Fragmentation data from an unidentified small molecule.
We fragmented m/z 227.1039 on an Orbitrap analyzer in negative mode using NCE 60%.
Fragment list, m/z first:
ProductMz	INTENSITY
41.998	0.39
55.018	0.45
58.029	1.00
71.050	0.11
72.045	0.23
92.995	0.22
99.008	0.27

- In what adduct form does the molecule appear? [M-H]-
- Determine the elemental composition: C10H16N2O4
- Contained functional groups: carboxylic acid; amide; piperazine
- Structure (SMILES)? N1(C(C)=O)CCN(C(=O)CCC(=O)O)CC1
- Which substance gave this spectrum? 4-(4-acetylpiperazin-1-yl)-4-oxobutanoic acid
